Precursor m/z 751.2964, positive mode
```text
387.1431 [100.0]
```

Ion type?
[2M+Na]+
What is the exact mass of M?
364.1535
Which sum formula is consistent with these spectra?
C20H20N4O3
Fragment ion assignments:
387.1431 C20H20N4NaO3+
MS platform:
Bruker timsTOF Pro 2
Which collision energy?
40 eV
CCS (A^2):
247.0
